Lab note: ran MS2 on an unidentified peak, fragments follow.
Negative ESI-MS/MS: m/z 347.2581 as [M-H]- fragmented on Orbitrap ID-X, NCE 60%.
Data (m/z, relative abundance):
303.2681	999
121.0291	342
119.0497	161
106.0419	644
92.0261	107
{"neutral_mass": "348.2664", "precursor_ion": "C22H35O3-", "fragments": "303.2681 C21H35O-, 121.0291 C7H5O2-, 119.0497 C8H7O-, 106.0419 C7H6O-, 92.0261 C6H4O-", "neutral_losses": "CO2 (carbon dioxide) to 303.2681", "formula": "C22H36O3", "rdbe": "5", "class": "Benzenoids > Benzene and substituted derivatives > Benzoic acids and derivatives", "np_class": "Polyketides / Aromatic polyketides / Catechols with side chains", "groups": "carboxylic acid, phenol, benzene ring, long alkyl chain", "smiles": "CCCCCCCCCCCCCCCc1cccc(O)c1C(=O)O", "name": "Anacardic acid"}
